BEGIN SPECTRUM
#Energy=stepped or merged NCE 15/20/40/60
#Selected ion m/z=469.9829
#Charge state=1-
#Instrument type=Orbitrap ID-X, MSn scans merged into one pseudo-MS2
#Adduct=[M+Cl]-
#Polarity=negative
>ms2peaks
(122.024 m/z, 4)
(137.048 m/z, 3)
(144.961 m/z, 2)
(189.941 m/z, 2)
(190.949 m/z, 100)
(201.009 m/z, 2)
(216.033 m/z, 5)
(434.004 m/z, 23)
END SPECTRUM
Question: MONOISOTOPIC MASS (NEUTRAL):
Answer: 435.0133
Question: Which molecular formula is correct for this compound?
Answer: C17H19Cl2NO4S2
Question: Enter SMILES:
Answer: COc1ccc(S(=O)(=O)NCCSCc2ccc(Cl)cc2Cl)cc1OC
Question: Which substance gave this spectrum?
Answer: N-{2-[(2,4-dichlorobenzyl)sulfanyl]ethyl}-3,4-dimethoxybenzenesulfonamide
